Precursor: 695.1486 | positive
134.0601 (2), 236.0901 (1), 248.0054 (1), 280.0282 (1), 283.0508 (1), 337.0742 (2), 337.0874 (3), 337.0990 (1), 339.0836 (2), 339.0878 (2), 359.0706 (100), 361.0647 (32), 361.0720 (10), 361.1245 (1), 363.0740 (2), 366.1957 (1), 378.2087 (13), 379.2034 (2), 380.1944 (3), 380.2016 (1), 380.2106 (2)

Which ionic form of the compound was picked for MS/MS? [2M+Na]+. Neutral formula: C15H17ClN4OS. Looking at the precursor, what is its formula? C30H34Cl2N8NaO2S2+. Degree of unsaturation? 9. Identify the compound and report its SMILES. CC(Sc1nnc(-c2ccccc2Cl)n1C)C(=O)NC1CC1. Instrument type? Bruker timsTOF Pro 2. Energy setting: 20/40/60 eV combined. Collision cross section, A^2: 251.6.
